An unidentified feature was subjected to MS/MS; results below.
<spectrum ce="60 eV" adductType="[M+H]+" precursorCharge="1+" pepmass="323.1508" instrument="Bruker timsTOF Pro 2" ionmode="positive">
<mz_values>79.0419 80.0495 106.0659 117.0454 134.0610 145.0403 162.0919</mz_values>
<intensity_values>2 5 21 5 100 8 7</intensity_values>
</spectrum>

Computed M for [M+H]+: 323.1508 - 1.0073 = 322.1435
Taking C18H18N4O2 from the 39 candidates at 10 ppm (+1.7 ppm error, RDBE 12).
Subformula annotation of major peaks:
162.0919 C10H12NO+, loss of C8H7N3O
145.0403 C8H5N2O+, loss of C10H14N2O
134.0610 C8H8NO+, loss of C10H11N3O
117.0454 C7H5N2+, loss of C11H14N2O2
106.0659 C7H8N+, loss of C11H11N3O2
80.0495 C5H6N+, loss of C13H13N3O2
Q: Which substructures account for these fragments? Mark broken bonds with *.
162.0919 *C1CCCOC1c1ccncc1
145.0403 *C(=O)c1cn2ccccc2n1
134.0610 *CCOC(*)c1ccncc1
117.0454 *c1cn2ccccc2n1
It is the C18H18N4O2 compound drawn as O=C(NC1CCCOC1c1ccncc1)c1cn2ccccc2n1.
